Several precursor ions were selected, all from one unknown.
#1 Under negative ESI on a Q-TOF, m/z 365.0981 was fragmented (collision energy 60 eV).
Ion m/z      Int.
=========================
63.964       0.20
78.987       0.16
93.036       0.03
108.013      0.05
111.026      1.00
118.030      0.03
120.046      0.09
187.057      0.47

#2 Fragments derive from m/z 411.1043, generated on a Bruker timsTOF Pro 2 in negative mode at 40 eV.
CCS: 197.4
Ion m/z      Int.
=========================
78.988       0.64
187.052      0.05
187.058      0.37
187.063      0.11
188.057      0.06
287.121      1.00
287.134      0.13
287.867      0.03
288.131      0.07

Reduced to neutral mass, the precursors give 366.1054 from 365.0981 as [M-H]-, 366.1061 from 411.1043 as [M+HCOO]-.
Q: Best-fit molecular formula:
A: C17H19FN2O4S
Q: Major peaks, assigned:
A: from the [M-H]- precursor, 187.057 C12H8FO-; 120.046 C7H6NO-; 111.026 C6H4FO-; 78.987 CH3O2S-; 63.964 O2S-
Q: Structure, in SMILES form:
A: CN(CC(=O)NCc1ccc(Oc2ccc(F)cc2)cc1)S(C)(=O)=O
